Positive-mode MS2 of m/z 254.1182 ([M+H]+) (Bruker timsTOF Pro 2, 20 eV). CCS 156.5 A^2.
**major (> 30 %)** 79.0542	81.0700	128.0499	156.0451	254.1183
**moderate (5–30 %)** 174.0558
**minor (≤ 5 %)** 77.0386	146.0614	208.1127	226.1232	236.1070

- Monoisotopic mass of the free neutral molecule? 253.1103
- State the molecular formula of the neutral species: C16H15NO2
- Fragment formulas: 174.0558 C10H8NO2+; 156.0451 C10H6NO+; 128.0499 C9H6N+; 81.0700 C6H9+; 79.0542 C6H7+
- Which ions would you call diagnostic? 77.0386 = phenyl
- Structure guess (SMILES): O=C(OC1(C2CC2)CC1)c1nccc2ccccc12
- Chemical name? [1,1'-bi(cyclopropane)]-1-yl isoquinoline-1-carboxylate
